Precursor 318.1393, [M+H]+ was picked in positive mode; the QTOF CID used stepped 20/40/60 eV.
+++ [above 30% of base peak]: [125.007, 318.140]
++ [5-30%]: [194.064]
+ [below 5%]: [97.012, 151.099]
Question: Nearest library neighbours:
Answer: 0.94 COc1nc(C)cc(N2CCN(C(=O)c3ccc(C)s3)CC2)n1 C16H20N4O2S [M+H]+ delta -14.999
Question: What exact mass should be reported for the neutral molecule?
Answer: 317.1310
Question: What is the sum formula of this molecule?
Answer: C15H19N5OS
Question: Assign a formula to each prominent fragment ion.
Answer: 194.064 C10H12NOS+; 125.007 C6H5OS+; 97.012 C5H5S+
Question: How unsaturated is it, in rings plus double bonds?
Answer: 9
Question: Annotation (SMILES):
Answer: Cc1cc(N2CCN(C(=O)c3ccc(C)s3)CC2)nc(N)n1
